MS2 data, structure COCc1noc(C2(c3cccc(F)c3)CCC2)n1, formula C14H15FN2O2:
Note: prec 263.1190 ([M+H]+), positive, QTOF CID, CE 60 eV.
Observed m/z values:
+++ >30% | 101.0389, 109.0451
++ 5-30% | 75.0229, 83.0291, 95.0286, 121.0455, 128.0615, 133.0450, 134.0527
+ <5% | 89.0381, 127.0545, 146.0518, 147.0594
Collision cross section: 155.1
